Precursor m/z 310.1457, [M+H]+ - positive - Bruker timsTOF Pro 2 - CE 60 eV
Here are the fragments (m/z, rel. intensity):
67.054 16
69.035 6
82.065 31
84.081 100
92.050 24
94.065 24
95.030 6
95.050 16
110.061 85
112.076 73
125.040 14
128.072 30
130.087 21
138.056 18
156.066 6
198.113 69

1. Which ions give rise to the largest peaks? 112.076 C6H10NO+, 84.081 C5H10N+, 82.065 C5H8N+
2. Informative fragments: 84.081 = tetrahydropyridinium (piperidine type)
3. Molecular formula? C16H20FNO4
4. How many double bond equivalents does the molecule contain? 7
5. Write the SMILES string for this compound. O=C(O)C1CCN(C(=O)CCCOc2ccc(F)cc2)CC1
